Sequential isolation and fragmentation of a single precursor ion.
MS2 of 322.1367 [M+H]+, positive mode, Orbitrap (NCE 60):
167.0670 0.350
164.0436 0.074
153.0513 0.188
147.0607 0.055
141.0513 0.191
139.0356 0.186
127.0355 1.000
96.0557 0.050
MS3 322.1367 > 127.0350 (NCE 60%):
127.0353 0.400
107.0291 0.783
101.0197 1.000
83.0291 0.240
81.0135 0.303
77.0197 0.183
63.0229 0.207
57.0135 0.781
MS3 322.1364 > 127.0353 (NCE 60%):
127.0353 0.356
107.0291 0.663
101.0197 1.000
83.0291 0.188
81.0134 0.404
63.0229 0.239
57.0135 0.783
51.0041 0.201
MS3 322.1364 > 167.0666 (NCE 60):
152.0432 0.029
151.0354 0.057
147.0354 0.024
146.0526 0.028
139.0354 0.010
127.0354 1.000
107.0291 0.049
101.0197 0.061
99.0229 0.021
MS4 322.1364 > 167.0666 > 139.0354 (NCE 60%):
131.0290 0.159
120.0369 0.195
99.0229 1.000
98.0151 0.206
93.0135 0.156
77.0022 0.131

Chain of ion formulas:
C16H18F2N3O2+ -(C9H13N3O2)-> C7H5F2+
C16H18F2N3O2+ -(C9H13N3O2)-> C7H5F2+
C16H18F2N3O2+ -(C6H9N3O2)-> C10H9F2+ -(C2H4)-> C8H5F2+
Q: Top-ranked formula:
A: C16H17F2N3O2
Q: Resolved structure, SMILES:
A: Cn1cc(NC(=O)C2(c3ccc(F)cc3F)CCOCC2)cn1
Q: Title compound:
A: 4-(2,4-difluorophenyl)-N-(1-methyl-1H-pyrazol-4-yl)oxane-4-carboxamide
